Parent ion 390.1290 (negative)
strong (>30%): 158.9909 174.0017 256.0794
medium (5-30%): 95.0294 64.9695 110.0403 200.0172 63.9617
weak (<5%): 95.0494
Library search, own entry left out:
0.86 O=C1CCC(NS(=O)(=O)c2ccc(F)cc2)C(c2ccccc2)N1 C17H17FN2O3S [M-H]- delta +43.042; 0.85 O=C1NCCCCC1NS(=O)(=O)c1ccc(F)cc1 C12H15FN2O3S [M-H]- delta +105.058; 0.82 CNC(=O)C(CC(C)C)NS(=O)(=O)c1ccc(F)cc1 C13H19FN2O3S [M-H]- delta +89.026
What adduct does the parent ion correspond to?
[M-H]-
Formula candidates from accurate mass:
C16H26ClF4NOS (+0.8 ppm), C19H22FN3O3S (-0.8 ppm), C17H16F3N7O (-1.4 ppm); 60 CHNOPSFCl formulas within 5 ppm
Molecular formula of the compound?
C19H22FN3O3S
Give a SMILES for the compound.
O=C(CC1CCCCN1S(=O)(=O)c1ccc(F)cc1)NCc1cccnc1
Instrument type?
Orbitrap ID-X
Collision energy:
45% (normalized)
